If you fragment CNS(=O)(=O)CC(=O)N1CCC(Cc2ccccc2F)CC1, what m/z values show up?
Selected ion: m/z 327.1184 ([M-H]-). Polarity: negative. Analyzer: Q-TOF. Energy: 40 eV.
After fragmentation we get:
mz	Relative intensity
76.972	9
86.024	100
135.062	6
135.066	16
163.093	10
163.095	19
192.118	9
CCS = 176.8
